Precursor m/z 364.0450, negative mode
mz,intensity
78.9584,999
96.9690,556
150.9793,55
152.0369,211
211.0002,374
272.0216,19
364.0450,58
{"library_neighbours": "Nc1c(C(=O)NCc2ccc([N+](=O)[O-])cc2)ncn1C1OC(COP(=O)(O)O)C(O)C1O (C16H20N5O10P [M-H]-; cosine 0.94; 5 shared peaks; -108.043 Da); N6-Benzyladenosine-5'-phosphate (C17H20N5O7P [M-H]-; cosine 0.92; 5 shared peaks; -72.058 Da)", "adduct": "[M-H]-", "candidate_formulas": "C14H11F4NO6 (+0.1 ppm), C8H12F4N5O5P (+2.9 ppm), C10H13FN5O7P (-3.8 ppm), C15H8ClN9O (-4.8 ppm), C16H11F3N3O2P (-5.0 ppm); 67 CHNOPSFCl formulas within 5 ppm", "formula": "C10H13FN5O7P", "fragments": "96.9690 H2O4P-; 78.9584 O3P-", "diagnostic_ions": "96.9690 = dihydrogen phosphate; 78.9584 = metaphosphate", "class": "Purine ribonucleotides", "smiles": "Nc1nc(F)nc2c1ncn2C1OC(COP(=O)(O)O)C(O)C1O", "name": "fludarabine phosphate", "instrument": "Orbitrap ID-X", "collision_energy": "30% (normalized)"}
